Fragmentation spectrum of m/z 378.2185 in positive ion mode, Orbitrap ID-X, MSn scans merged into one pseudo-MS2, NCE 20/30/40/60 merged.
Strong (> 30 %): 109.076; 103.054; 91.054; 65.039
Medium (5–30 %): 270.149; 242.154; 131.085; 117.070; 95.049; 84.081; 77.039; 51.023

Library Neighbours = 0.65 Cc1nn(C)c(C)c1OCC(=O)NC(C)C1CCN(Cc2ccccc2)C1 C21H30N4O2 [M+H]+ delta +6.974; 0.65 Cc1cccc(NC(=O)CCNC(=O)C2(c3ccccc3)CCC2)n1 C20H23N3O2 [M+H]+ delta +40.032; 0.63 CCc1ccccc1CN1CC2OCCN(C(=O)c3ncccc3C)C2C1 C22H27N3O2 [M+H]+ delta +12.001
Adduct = [M+H]+
Neutral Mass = 377.2103
Candidate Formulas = C10H26F3N9O3 (+0.4 ppm), C17H32ClF4NO (+1.0 ppm), C12H30ClF2N7O2 (-1.4 ppm), C23H27N3O2 (+2.4 ppm), C15H32ClN7S (-4.3 ppm); 23 CHNOPSFCl formulas within 5 ppm
Formula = C23H27N3O2
Fragments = 131.085 C10H11+; 109.076 C6H9N2+; 103.054 C8H7+; 91.054 C7H7+; 65.039 C5H5+
Diagnostic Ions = 84.081 = tetrahydropyridinium (piperidine type); 77.039 = phenyl
Rdbe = 12
Smiles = Cc1ccc(NC(=O)C2CCCN(C(=O)C3(c4ccccc4)CCC3)C2)nc1
